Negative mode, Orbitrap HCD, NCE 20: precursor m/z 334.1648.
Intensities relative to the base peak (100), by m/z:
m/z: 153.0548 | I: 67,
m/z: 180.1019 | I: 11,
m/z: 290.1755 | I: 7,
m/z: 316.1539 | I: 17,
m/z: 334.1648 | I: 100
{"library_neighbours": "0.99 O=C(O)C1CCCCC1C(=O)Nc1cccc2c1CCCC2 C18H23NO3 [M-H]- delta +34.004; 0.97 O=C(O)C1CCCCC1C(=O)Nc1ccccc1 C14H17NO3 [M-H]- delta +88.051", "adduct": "[M-H]-", "formula": "C18H25NO5", "fragments": "316.1539 C18H22NO4-, 290.1755 C17H24NO3-, 180.1019 C10H14NO2-, 153.0548 C8H9O3-", "groups": "carboxylic acid, amide, benzene ring", "smiles": "CCOCCOc1cccc(NC(=O)C2CCCCC2C(=O)O)c1", "name": "2-{[3-(2-ethoxyethoxy)anilino]carbonyl}cyclohexanecarboxylic acid"}
